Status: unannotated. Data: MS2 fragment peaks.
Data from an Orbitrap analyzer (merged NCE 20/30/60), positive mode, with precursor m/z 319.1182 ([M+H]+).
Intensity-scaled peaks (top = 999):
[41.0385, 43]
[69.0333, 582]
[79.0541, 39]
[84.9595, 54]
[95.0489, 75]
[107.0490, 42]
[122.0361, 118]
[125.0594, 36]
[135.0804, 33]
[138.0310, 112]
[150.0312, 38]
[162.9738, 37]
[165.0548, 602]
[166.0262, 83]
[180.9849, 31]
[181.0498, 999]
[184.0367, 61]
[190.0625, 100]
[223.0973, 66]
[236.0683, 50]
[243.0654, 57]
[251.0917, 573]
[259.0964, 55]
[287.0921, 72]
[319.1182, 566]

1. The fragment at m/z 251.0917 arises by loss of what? C4H4O
2. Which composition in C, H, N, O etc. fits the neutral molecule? C17H18O6
3. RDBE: 9
4. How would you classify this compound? Benzofurans
5. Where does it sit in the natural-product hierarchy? Polyketides; Aromatic polyketides
6. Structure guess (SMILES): COC1=CC(=O)CC(C)C12Oc1cc(OC)cc(OC)c1C2=O
7. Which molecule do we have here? Dechlorogriseofulvin
